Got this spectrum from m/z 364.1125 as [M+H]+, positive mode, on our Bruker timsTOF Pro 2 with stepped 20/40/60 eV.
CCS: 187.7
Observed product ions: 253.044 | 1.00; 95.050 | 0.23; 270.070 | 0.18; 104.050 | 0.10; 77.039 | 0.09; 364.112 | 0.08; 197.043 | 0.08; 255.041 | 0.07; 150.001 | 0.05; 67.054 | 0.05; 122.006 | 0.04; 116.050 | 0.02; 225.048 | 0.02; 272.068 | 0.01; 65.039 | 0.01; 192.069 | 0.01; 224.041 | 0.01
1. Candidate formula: C20H17N3O2S
2. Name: N-[2-(furan-2-yl)ethyl]-1-phenyl-3-(thiophen-2-yl)-1H-pyrazole-4-carboxamide
3. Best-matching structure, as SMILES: C(Cc1ccco1)NC(=O)c1cn(-c2ccccc2)nc1-c1cccs1
